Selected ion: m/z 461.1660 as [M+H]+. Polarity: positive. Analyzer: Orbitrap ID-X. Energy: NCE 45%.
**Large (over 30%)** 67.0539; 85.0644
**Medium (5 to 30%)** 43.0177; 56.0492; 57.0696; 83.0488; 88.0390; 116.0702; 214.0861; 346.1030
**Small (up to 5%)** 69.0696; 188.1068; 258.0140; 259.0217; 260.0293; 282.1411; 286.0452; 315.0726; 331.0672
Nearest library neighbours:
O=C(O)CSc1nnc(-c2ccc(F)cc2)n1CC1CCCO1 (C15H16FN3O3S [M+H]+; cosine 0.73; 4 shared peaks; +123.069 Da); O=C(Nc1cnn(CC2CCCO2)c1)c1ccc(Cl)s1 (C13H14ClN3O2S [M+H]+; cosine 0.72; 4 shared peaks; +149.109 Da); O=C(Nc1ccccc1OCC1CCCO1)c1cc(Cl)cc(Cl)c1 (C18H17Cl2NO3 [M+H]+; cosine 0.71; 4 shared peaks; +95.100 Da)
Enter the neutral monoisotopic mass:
460.1592
Neutral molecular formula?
C19H26F2N4O5S
Precursor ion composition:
C19H27F2N4O5S+
Label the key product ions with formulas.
85.0644 C5H9O+; 67.0539 C5H7+; 57.0696 C4H9+
Are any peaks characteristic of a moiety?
57.0696 = butyl cation
Assigned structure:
CCOC(=O)N1CCN(c2nc(F)c3c(c2F)S(=O)(=O)CCN3CC2CCCO2)CC1
